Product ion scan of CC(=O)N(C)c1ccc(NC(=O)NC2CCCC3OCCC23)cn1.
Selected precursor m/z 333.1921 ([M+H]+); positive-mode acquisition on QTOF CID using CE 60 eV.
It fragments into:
BIG PEAKS, >30% | 135.043 [C8H7O2+] 150.067 [C7H8N3O+]
MID-SIZE PEAKS, 5-30% | 109.064 [C7H9O+] 124.087 [C6H10N3+] 148.051 [C7H6N3O+]
SMALL PEAKS, <5% | 79.055 [C6H7+] 80.038 [C4H4N2+] 82.053 [C4H6N2+] 107.048 [C7H7O+] 109.040 119.025 [C6H3N2O+] 122.072 [C6H8N3+]
